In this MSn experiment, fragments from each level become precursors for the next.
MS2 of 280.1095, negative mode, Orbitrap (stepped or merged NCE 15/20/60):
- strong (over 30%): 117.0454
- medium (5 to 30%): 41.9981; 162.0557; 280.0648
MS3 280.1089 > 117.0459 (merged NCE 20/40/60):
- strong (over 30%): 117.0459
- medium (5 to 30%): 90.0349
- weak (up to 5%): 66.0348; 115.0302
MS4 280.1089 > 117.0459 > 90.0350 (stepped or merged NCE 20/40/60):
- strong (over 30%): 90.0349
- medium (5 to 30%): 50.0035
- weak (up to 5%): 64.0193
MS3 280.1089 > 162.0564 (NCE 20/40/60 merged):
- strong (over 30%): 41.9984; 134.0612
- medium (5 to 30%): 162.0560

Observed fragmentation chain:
C16H14N3O2- -(C9H9NO2)-> C7H5N2- -(CHN)-> C6H4N-
C16H14N3O2- -(C7H6N2)-> C9H8NO2-
{"adduct": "[M-H]-", "formula": "C16H15N3O2", "smiles": "N#Cc1ccc(NC(=O)NCC(O)c2ccccc2)cc1"}
